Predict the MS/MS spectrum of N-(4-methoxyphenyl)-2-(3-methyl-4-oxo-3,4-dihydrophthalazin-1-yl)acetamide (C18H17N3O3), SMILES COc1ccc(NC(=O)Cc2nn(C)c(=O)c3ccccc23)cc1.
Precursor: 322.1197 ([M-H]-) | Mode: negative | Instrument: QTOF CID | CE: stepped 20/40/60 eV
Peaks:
- dominant (30-100%): 173.073 [C10H9N2O-]
- intermediate (5-30%): 102.035 [C7H4N-],158.049 [C9H6N2O-]
- minor (0-5%): 145.077 [C9H9N2-]
